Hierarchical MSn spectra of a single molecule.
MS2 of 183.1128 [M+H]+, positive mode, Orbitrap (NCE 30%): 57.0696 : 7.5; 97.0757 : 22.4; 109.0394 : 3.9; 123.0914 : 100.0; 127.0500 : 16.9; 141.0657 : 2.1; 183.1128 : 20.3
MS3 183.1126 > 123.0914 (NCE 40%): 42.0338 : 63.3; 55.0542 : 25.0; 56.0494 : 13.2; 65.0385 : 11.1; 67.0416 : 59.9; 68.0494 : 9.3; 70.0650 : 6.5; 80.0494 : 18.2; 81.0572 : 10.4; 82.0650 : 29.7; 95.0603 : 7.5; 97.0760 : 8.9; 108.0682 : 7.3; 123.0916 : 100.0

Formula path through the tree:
C9H15N2O2+ -(C2H4O2)-> C7H11N2+
So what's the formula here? C9H14N2O2. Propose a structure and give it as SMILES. Cc1n[nH]c(C)c1C(C)CC(=O)O.
